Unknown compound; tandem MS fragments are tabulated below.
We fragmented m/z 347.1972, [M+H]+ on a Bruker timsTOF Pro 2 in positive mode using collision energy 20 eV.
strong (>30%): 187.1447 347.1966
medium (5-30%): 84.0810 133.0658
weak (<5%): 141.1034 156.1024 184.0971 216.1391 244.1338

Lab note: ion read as [M+H]+, so M = 347.1972 - 1.0073 = 346.1899 Da.
Of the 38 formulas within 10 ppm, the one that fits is C19H26N2O4 (+1.9 ppm, RDBE 8).
How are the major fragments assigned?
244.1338 C15H18NO2+, loss of C4H9NO2
187.1447 C9H19N2O2+, loss of C10H8O2
133.0658 C9H9O+, loss of C10H18N2O3
84.0810 C5H10N+, loss of C14H17NO4; tetrahydropyridinium (piperidine type)
Fragment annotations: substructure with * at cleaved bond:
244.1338 *C1CCN(C(=O)C2CCc3cccc(O)c32)CC1
187.1447 *N1CCC(N(C)C(=O)OCC)CC1
133.0658 *C1CCc2cccc(O)c21
84.0810 *C1CCN(*)CC1
In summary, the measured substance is CCOC(=O)N(C)C1CCN(C(=O)C2CCc3cccc(O)c32)CC1, of composition C19H26N2O4.
